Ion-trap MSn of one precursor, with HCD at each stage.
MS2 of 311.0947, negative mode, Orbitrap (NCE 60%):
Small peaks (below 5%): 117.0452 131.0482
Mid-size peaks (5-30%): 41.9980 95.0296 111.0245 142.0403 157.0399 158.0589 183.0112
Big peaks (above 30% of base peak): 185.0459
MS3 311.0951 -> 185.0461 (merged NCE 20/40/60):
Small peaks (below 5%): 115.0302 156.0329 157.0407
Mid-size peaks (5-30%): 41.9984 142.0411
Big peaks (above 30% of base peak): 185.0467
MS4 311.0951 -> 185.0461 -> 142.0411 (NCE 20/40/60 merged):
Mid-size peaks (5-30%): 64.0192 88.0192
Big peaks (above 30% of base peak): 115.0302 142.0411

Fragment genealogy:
C16H12FN4O2- -(C7H7FO)-> C9H5N4O- -(CHNO)-> C8H4N3-
Precursor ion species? [M-H]-. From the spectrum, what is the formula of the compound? C16H13FN4O2. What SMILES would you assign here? COc1ccc(F)cc1C(=O)Nc1cccc(-c2ncn[nH]2)c1.
